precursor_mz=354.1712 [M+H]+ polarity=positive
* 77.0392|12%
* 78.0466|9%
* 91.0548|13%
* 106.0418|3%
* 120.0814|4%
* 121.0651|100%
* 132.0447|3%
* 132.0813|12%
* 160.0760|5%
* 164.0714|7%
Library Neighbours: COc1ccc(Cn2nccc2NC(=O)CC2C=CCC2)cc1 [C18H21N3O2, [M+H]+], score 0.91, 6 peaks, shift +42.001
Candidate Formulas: C14H29ClN3O3P (+1.2 ppm), C15H25F2NO6 (-3.0 ppm), C21H23NO4 (+3.4 ppm), C13H25ClF5N3 (-5.1 ppm), C19H23N5S (-9.9 ppm); 49 CHNOPSFCl formulas within 10 ppm
Formula: C21H23NO4
Smiles: N1(C(=O)CCc2ccc(OC)cc2)CCCc2c(C(=O)OC)cccc21
Instrument: Bruker timsTOF Pro 2
Collision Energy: 60 eV
Ccs: 187.1
